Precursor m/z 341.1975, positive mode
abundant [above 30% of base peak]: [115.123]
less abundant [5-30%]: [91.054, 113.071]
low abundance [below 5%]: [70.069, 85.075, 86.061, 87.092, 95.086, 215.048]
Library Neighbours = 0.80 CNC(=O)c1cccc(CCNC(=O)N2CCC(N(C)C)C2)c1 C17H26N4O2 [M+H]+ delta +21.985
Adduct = [M+H]+
Candidate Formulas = C19H24N4O2 (+0.9 ppm), C9H25FN10OS (-4.5 ppm), C11H25FN6O5 (+9.3 ppm); 38 CHNOPSFCl formulas within 10 ppm
Formula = C19H24N4O2
Fragments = 115.123 C6H15N2+, 113.071 C5H9N2O+, 91.054 C7H7+, 87.092 C4H11N2+
Diagnostic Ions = 91.054 = benzyl/tropylium
Rdbe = 10
Smiles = CN1CCCN(C(=O)Nc2ccnc(OCc3ccccc3)c2)CC1
Instrument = Bruker timsTOF Pro 2
Collision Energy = 40 eV
Ccs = 262.5
